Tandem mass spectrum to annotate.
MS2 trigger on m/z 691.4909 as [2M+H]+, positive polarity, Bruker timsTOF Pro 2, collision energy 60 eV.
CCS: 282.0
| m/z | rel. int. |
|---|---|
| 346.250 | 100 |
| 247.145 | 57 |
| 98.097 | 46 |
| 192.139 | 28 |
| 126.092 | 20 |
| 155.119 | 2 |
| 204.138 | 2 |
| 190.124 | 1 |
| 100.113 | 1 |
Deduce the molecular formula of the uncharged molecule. C20H31N3O2
Structural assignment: CCC1CCN(C(=O)NCc2ccc(OC3CCN(C)CC3)cc2)C1
